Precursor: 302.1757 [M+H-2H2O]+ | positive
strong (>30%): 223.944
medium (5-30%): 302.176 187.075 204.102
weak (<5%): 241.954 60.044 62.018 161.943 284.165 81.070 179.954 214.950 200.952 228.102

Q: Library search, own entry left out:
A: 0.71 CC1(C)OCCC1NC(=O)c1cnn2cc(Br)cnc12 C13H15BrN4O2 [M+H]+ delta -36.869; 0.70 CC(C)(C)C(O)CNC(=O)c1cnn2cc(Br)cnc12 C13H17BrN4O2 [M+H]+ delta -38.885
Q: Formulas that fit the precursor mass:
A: C14H23F4N5 (+1.8 ppm), C18H27NO5 (+1.9 ppm), C12H28N5O4P (+4.9 ppm); 12 CHNOPSFCl formulas within 5 ppm
Q: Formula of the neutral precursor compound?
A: C18H27NO5
Q: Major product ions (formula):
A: 284.165 C18H22NO2+; 204.102 C12H14NO2+; 187.075 C12H11O2+; 60.044 C2H6NO+
Q: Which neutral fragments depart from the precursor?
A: H2O (water) to 284.165
Q: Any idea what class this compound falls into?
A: Benzenoids / Benzene and substituted derivatives
Q: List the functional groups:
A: amide, ketone, alcohol, benzene ring
Q: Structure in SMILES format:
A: CC(C)(O)CC(CO)NC(=O)CC(O)CC(=O)Cc1ccccc1
Q: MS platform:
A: Orbitrap ID-X
Q: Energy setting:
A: NCE 15
